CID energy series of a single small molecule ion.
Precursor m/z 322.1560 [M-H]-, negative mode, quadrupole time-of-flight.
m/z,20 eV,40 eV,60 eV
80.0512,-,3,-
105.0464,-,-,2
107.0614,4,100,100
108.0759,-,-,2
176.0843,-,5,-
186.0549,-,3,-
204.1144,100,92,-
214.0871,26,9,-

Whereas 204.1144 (C11H14N3O-) is the most intense fragment under gentle conditions, 107.0614 (C6H7N2-) prevails under harsh ones.
Top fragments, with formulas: 214.0871 C13H12NO2-; 204.1144 C11H14N3O-; 107.0614 C6H7N2-
Q: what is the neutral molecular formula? C19H21N3O2
Propose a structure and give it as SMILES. Cc1ccnc(NC(=O)C2CCCN2C(=O)Cc2ccccc2)c1
Library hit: N-(4-methylpyridin-2-yl)-1-(2-phenylacetyl)pyrrolidine-2-carboxamide
